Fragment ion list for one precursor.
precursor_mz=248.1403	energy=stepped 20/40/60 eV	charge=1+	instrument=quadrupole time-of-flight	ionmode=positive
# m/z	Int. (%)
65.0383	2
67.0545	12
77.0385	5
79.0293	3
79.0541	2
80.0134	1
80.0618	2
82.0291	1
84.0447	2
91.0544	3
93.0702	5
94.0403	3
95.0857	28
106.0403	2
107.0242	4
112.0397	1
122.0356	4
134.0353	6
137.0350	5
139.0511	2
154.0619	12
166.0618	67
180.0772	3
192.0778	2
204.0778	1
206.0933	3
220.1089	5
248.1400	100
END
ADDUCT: [M+H]+
NEUTRAL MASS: 247.1321
FORMULA: C13H17N3O2
RDBE: 7
GROUPS: ester, methoxy, aniline nitrogen, pyrrolidine, pyrimidine
SMILES: C12(CCCN1c1ncc(C(=O)OC)cn1)CCC2
